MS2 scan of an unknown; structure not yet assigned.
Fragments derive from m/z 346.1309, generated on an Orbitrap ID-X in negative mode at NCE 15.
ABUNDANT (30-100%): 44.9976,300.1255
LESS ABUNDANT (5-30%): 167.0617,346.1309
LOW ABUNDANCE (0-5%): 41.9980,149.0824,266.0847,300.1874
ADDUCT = [M+HCOO]-
FORMULA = C15H16FN5O
SMILES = O=C(NCc1ccc(F)cc1)NC1CN(c2cnccn2)C1
NAME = 1-[(4-fluorophenyl)methyl]-3-[1-(pyrazin-2-yl)azetidin-3-yl]urea
